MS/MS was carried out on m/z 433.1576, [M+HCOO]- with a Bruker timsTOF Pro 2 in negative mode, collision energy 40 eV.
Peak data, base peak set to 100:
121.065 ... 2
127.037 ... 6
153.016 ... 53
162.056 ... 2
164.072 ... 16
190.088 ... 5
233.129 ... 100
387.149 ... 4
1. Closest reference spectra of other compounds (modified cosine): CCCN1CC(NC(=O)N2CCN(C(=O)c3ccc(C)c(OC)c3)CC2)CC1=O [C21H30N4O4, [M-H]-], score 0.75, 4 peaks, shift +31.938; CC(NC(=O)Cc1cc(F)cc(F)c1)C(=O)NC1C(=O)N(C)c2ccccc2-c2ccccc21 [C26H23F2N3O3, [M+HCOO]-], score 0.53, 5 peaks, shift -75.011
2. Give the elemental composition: C21H22F2N2O3
3. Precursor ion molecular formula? C22H23F2N2O5-
4. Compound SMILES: COc1cc(C(=O)N2CCN(C(=O)Cc3ccc(F)c(F)c3)CC2)ccc1C
